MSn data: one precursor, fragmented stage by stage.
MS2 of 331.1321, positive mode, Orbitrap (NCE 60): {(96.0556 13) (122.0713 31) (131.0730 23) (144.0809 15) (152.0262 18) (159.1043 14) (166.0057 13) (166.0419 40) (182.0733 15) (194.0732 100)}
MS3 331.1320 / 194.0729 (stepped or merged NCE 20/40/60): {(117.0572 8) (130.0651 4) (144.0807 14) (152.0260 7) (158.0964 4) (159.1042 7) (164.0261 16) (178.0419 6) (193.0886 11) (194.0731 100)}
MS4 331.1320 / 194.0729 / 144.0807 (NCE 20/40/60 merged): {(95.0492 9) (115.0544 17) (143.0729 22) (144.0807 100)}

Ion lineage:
C17H20ClN4O+, minus C6H7N3O gives C11H13ClN+, minus CH3Cl gives C10H10N+
Ion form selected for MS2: [M+H]+. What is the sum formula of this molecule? C17H19ClN4O. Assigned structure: CC1(C)CN(C(=O)C2CCc3nncn3C2)c2cccc(Cl)c21.
